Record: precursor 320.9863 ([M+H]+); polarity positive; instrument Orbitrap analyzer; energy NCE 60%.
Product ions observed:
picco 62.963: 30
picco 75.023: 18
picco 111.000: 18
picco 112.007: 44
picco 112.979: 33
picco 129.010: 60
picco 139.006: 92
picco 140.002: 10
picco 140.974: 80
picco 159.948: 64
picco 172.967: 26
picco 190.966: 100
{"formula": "C11H10Cl2N2O3S", "rdbe": "7", "smiles": "COc1c(S(=O)(=O)n2cnc(C)c2)ccc(Cl)c1Cl", "name": "1-((3,4-dichloro-2-methoxyphenyl)sulfonyl)-4-methyl-1H-imidazole"}
